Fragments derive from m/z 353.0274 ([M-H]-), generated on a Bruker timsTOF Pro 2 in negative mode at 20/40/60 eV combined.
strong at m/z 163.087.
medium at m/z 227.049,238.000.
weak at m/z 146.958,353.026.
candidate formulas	C10H2F4N10O (-0.7 ppm), C14H14N2O5S2 (+0.7 ppm), C8H19ClN2O7S2 (+6.9 ppm), C16H8FN4O3P (+8.1 ppm), C14H12Cl2F4N2 (+9.3 ppm); 154 CHNOPSFCl formulas within 10 ppm
formula	C14H14N2O5S2
groups	carboxylic acid, amide, aniline nitrogen, sulfonamide, benzene ring, thiophene
smiles	NC(=O)CCN(c1ccccc1)S(=O)(=O)c1cc(C(=O)O)cs1
name	5-[(2-carbamoylethyl)(phenyl)sulfamoyl]thiophene-3-carboxylic acid
